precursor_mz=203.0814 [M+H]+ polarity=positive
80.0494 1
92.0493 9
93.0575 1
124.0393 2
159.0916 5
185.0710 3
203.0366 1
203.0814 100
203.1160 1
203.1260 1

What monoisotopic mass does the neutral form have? 202.0742. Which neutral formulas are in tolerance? C11H10N2O2 (-0.5 ppm), C8H14ClF3 (+2.5 ppm), C6H11ClN6 (+3.7 ppm). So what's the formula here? C11H10N2O2. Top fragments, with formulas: 185.0710 C11H9N2O+, 159.0916 C10H11N2+, 92.0493 C6H6N+. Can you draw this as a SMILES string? O=C(O)c1cccn1Cc1cccnc1. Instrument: Orbitrap ID-X. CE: 20% (normalized).
